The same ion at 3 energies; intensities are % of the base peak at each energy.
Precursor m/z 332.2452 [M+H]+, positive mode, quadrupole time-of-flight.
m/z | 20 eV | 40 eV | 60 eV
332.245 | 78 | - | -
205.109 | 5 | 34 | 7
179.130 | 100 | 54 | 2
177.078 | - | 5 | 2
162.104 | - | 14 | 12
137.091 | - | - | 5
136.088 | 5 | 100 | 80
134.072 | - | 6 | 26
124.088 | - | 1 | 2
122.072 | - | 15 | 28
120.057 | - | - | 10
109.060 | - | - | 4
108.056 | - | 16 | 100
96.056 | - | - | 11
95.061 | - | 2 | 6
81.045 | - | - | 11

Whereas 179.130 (C9H15N4+) is the most intense fragment under gentle conditions, 108.056 (C5H6N3+) prevails under harsh ones.
{"fragments": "205.109 C10H13N4O+; 179.130 C9H15N4+; 162.104 C9H12N3+; 136.088 C7H10N3+; 134.072 C7H8N3+; 122.072 C6H8N3+; 108.056 C5H6N3+; 96.056 C4H6N3+", "formula": "C18H29N5O", "smiles": "CCC1CCC(NC(=O)N2CCCN(c3cccnn3)CC2)CC1"}
